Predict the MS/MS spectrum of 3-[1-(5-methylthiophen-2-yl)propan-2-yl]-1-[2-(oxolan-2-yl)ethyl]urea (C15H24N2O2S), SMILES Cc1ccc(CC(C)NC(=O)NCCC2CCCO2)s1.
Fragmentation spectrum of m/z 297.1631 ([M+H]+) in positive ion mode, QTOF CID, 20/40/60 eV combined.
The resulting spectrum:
≤ 5 %: 79.0550 [C6H7+] / 142.0873 [C7H12NO2+] / 97.0116 [C5H5S+] / 77.0393
5–30 %: 111.0271 [C6H7S+] / 156.0848 [C8H14NS+] / 81.0706 [C6H9+] / 297.1640 [C15H25N2O2S+] / 97.0655 [C6H9O+] / 99.0814 [C6H11O+]
> 30 %: 116.1077 [C6H14NO+] / 139.0582 [C8H11S+]
CCS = 250.1
